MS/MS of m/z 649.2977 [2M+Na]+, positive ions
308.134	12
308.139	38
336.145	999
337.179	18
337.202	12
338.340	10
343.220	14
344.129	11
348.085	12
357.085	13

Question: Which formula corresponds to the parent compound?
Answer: C16H19N5O2
Question: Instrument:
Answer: Bruker timsTOF Pro 2
Question: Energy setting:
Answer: 40 eV
Question: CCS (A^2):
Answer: 247.6
